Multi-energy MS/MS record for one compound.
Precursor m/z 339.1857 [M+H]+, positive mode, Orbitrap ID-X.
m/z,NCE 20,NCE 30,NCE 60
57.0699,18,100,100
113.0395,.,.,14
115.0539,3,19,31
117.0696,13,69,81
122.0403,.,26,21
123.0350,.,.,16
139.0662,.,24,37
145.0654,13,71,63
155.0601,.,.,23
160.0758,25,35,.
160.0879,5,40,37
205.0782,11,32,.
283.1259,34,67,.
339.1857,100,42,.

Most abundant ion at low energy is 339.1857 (C21H24FN2O+); at high energy it is 57.0699 (C4H9+).
Propose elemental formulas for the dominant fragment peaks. 283.1259 C17H16FN2O+; 205.0782 C11H10FN2O+; 160.0758 C10H10NO+; 155.0601 C10H7N2+; 145.0654 C10H9O+; 139.0662 C7H8FN2+; 122.0403 C7H5FN+; 117.0696 C9H9+. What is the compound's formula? C21H23FN2O. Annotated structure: C(=O)(NN=Cc1cccc(F)c1)C1CC1c1ccc(C(C)(C)C)cc1.
